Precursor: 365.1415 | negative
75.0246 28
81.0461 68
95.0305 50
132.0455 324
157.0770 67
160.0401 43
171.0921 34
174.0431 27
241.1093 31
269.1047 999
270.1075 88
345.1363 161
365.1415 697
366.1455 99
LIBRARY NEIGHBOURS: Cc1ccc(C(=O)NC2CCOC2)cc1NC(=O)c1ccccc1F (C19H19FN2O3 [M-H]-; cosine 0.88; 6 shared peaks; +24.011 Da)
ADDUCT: [M-H]-
CANDIDATE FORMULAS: C20H19FN4O2 (-1.2 ppm), C15H20ClFN8 (+1.2 ppm), C12H18N10O4 (-6.8 ppm), C14H21F3N4O4 (-7.4 ppm), C20H28ClO2P (-7.6 ppm); 84 CHNOPSFCl formulas within 10 ppm
FORMULA: C20H19FN4O2
FRAGMENTS: 345.1363 C20H17N4O2-, 269.1047 C14H13N4O2-, 132.0455 C8H6NO-
NEUTRAL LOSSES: FH (hydrogen fluoride) to 345.1363
NAME: 2-[(2-fluorophenyl)formamido]-N-{[2-(2-methyl-1H-imidazol-1-yl)phenyl]methyl}acetamide
SMILES: C(=O)(NCC(=O)NCc1ccccc1-n1ccnc1C)c1ccccc1F
INSTRUMENT: Bruker timsTOF Pro 2
COLLISION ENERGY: stepped 20/40/60 eV
CCS: 188.7
